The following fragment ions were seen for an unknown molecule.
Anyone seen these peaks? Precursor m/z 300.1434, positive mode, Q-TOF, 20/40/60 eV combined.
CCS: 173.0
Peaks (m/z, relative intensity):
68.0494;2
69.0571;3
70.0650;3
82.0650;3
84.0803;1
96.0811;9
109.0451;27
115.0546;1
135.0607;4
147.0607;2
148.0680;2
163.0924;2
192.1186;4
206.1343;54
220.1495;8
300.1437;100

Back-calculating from [M+H]+, 300.1434 - 1.0073 yields a neutral mass of 299.1361 Da.
Mass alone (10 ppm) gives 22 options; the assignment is C15H22FNO2S, error +2.0 ppm, RDBE 5.
Working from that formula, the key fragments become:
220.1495 C14H19FN+, loss of CH4O2S
206.1343 C13H17FN+, loss of C2H6O2S
192.1186 C12H15FN+, loss of C3H8O2S
135.0607 C9H8F+, loss of C6H15NO2S
109.0451 C7H6F+, loss of C8H17NO2S; fluorobenzyl
96.0811 C6H10N+, loss of C9H13FO2S
70.0650 C4H8N+, loss of C11H15FO2S
Conclusion: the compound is CS(=O)(=O)CCN1CCC(Cc2cccc(F)c2)CC1, formula C15H22FNO2S.
